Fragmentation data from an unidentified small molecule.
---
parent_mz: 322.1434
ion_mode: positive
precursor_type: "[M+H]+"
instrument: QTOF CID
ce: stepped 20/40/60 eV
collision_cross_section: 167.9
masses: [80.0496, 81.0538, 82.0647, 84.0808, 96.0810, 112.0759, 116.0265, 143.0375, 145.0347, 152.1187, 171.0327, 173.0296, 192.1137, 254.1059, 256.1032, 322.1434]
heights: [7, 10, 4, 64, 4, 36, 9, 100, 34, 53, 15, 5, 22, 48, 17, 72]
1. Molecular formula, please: C15H20ClN5O
2. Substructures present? amide; pyrrolidine; pyrazole; aryl chloride
3. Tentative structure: Cc1nn(CC(=O)N2CCCC2Cn2cccn2)c(C)c1Cl
